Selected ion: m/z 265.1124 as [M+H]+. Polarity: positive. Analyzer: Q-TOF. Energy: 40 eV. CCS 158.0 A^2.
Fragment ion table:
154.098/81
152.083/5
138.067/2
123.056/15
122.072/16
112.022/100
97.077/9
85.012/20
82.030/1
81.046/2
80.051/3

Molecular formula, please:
C12H16N4OS
SMILES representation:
COc1nc(C)cc(N(C)Cc2scnc2C)n1
